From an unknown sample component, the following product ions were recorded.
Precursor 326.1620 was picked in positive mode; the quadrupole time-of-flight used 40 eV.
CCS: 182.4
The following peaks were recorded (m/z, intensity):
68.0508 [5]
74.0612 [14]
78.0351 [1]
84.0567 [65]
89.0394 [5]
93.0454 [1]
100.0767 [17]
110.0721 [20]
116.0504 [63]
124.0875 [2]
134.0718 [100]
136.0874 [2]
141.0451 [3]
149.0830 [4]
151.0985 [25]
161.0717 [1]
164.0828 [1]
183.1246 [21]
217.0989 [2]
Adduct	[M+H]+
Formula	C17H19N5O2
Smiles	COC1CC(c2nc(C)n[nH]2)N(C(=O)Cc2ccc(C#N)cc2)C1
